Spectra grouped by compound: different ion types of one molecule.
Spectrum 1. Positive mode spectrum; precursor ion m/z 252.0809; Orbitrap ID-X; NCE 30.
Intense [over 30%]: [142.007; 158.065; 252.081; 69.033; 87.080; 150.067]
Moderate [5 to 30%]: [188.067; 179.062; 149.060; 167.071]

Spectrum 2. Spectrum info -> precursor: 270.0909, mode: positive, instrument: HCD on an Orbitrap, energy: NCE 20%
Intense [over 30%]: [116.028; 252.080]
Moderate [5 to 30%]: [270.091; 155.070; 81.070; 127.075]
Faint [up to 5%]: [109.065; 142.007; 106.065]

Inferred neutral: 269.0842 from 252.0809 as [M+H-H2O]+, 269.0836 from 270.0909 as [M+H]+
Q: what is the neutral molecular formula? C11H15N3O3S
Proposed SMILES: Cc1nnc(NC(=O)C2CCCCC2C(=O)O)s1
